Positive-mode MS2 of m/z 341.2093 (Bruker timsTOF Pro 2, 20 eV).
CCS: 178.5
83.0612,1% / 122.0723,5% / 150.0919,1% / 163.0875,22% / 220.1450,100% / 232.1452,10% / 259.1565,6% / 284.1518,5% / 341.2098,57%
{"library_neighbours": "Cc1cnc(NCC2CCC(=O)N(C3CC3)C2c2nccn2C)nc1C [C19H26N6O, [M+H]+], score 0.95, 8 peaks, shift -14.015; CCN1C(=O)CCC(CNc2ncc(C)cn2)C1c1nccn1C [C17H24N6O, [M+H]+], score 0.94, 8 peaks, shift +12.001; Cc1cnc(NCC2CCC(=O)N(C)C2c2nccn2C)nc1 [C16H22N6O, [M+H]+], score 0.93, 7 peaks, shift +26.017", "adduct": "[M+H]+", "neutral_mass": "340.2012", "formula": "C18H24N6O", "fragments": "284.1518 C15H18N5O+, 259.1565 C14H19N4O+, 232.1452 C13H18N3O+, 220.1450 C12H18N3O+, 163.0875 C9H11N2O+, 122.0723 C6H8N3+", "rdbe": "10", "smiles": "C1(c2nccn2C)C(CNc2ncc(C)cn2)CCC(=O)N1C1CC1"}
